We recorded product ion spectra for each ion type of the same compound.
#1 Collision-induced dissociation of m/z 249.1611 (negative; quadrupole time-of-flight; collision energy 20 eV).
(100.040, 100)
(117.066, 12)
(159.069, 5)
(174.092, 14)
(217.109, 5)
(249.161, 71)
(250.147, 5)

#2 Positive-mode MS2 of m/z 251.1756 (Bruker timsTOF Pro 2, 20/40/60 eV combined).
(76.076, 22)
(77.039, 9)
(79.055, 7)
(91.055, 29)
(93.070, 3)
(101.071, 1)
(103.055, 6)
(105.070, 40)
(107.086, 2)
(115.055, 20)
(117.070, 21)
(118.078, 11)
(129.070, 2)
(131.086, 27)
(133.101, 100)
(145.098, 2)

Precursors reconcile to 250.1684 from 249.1611 as [M-H]-, 250.1683 from 251.1756 as [M+H]+.
Q: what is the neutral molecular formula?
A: C14H22N2O2
Q: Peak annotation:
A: from the [M+H]+ precursor, 133.101 C10H13+, 131.086 C10H11+, 105.070 C8H9+, 91.055 C7H7+, 76.076 C3H10NO+
Q: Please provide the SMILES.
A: Cc1cccc(C)c1C(C)NC(=O)NCC(C)O
Q: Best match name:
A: 1-[1-(2,6-dimethylphenyl)ethyl]-3-[(2R)-2-hydroxypropyl]urea
